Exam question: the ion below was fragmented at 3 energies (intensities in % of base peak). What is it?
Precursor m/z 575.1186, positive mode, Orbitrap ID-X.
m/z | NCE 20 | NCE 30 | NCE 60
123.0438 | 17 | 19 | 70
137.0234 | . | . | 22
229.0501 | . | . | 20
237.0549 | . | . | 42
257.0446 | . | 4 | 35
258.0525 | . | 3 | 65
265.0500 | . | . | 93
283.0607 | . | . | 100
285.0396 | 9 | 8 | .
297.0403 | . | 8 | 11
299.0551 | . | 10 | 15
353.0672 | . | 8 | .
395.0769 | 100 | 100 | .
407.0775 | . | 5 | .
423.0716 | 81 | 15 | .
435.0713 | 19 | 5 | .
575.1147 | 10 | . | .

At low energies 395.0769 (C21H15O8+) dominates the spectrum; 283.0607 (C16H11O5+) does so at high energies.
Adduct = [M+H]+
Fragments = 435.0713 C23H15O9+, 423.0716 C22H15O9+, 395.0769 C21H15O8+, 299.0551 C16H11O6+, 297.0403 C16H9O6+, 283.0607 C16H11O5+, 265.0500 C16H9O4+, 258.0525 C14H10O5+
Formula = C30H22O12
Class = Phenylpropanoids and polyketides > 2-arylbenzofuran flavonoids
Smiles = O=C1Oc2cc(O)c3c(c2C12c1c(O)cc(O)cc1OC2c1ccc(O)c(O)c1)OC(c1ccc(O)c(O)c1)C(O)C3
Main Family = Pinaceae
